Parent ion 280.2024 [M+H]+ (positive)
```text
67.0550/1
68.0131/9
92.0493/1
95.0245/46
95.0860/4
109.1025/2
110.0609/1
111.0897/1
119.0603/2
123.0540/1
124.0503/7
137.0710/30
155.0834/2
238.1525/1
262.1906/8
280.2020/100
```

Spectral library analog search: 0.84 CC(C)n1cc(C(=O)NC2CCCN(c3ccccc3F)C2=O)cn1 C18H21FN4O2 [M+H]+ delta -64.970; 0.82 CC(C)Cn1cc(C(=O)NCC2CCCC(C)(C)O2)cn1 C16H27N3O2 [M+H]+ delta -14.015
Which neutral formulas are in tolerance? C8H25N9S (-0.9 ppm), C15H25N3O2 (+1.6 ppm), C13H30NO3P (-4.3 ppm), C8H22FN9O (+7.1 ppm); 7 CHNOPSFCl formulas within 10 ppm
Deduce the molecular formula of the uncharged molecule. C15H25N3O2
Parent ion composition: C15H26N3O2+
Identify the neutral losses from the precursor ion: H2O (water) to 262.1906
In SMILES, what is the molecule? CCCn1cc(C(=O)NCC2(O)CCCC2(C)C)cn1
So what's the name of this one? N-[(1-hydroxy-2,2-dimethylcyclopentyl)methyl]-1-propyl-1H-pyrazole-4-carboxamide
Which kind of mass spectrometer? Bruker timsTOF Pro 2
Energy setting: 20/40/60 eV combined
Collision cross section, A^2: 178.9
